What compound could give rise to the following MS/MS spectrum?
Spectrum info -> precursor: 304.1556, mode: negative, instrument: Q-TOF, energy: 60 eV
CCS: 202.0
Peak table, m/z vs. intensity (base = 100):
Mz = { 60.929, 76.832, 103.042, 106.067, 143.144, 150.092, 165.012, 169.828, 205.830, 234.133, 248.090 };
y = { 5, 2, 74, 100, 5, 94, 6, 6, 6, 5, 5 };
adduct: [M-H]-
neutral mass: 305.1627
precursor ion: C17H22NO4-
fragments: 106.067 C7H8N-
formula: C17H23NO4
smiles: c1c(COCC)cccc1NC(=O)C1CCC(C(=O)O)CC1
